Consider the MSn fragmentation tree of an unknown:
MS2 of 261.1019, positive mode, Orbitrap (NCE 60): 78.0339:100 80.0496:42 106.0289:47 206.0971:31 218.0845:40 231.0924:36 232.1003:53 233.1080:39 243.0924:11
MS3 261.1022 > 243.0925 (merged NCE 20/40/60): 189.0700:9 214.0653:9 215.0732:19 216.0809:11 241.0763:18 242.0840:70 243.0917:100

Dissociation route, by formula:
C17H13N2O+ -(H2O)-> C17H11N2+
1. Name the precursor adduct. [M+H]+
2. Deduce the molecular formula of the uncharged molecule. C17H12N2O
3. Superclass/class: Organoheterocyclic compounds / Quinolines and derivatives
4. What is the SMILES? O=C(C=Cc1ccc2ccccc2n1)c1ccncc1
